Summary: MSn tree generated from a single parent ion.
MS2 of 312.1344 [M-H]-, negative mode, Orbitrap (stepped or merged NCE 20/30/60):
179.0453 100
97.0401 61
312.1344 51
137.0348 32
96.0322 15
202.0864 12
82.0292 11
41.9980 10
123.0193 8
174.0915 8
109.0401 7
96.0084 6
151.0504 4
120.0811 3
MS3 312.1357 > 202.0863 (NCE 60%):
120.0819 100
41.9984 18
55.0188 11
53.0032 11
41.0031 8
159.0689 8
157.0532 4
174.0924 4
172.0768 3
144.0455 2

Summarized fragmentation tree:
C17H18N3O3- -(C5H6N2O)-> C12H12NO2-
Which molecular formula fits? C17H19N3O3. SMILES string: CCc1ccc(N2CC(C(=O)Nc3cc(C)on3)CC2=O)cc1. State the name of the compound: 1-(4-ethylphenyl)-N-(5-methyl-1,2-oxazol-3-yl)-5-oxopyrrolidine-3-carboxamide.
